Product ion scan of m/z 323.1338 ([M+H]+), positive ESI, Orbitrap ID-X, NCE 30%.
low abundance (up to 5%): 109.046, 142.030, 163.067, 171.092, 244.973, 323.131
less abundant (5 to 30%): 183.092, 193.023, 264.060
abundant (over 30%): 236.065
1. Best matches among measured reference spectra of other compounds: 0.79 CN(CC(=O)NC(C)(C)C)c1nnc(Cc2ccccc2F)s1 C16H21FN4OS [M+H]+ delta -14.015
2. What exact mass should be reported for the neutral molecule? 322.1264
3. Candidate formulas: C9H18F4N4O4 (+0.3 ppm), C15H19FN4OS (+0.5 ppm), C14H26O4S2 (-2.3 ppm), C18H18N4S (+4.1 ppm), C9H22Cl2F2N6 (+4.4 ppm); 24 CHNOPSFCl formulas within 5 ppm
4. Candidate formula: C15H19FN4OS
5. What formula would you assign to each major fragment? 264.060 C12H11FN3OS+, 236.065 C11H11FN3S+, 193.023 C9H6FN2S+
6. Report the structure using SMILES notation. CC(C)NC(=O)CN(C)c1nnc(Cc2ccc(F)cc2)s1
